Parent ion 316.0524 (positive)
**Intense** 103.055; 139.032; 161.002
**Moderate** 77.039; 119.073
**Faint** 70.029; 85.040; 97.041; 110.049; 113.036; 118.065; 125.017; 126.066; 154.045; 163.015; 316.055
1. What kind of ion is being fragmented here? [M+H]+
2. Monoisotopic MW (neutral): 315.0444
3. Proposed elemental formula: C12H14ClN3O3S
4. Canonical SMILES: Cc1onc(N)c1S(=O)(=O)NCCc1cccc(Cl)c1
5. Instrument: Bruker timsTOF Pro 2
6. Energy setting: 40 eV
7. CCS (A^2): 157.7
